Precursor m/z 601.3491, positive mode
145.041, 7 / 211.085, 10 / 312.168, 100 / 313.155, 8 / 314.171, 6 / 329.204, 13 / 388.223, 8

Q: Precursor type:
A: [2M+Na]+
Q: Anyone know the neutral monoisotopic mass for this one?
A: 289.1790
Q: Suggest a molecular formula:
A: C16H23N3O2
Q: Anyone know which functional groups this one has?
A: amide; pyrrolidine
Q: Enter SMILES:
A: Cc1cc(C(=O)N2CCC(CC(N)=O)C2)c(C)n1C1CC1
Q: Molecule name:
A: 2-[1-(1-cyclopropyl-2,5-dimethyl-1H-pyrrole-3-carbonyl)pyrrolidin-3-yl]acetamide
Q: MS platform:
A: Bruker timsTOF Pro 2
Q: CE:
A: 40 eV
Q: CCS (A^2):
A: 249.5
